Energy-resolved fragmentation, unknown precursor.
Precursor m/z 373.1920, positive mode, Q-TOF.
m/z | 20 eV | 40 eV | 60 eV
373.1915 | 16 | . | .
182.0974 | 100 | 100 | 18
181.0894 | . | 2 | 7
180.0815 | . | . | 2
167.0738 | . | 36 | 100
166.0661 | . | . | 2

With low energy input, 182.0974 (C13H12N+) is the prominent product ion; with high energy input, 167.0738 (C12H9N+) is.
adduct	[M+H]+
fragments	182.0974 C13H12N+; 167.0738 C12H9N+
formula	C24H24N2O2
smiles	c1(C)ccc(C(NC(=O)COc2ccc3c(c2)CCC3)c2ccccn2)cc1
name	2-(2,3-dihydro-1H-inden-5-yloxy)-N-[(4-methylphenyl)(pyridin-2-yl)methyl]acetamide
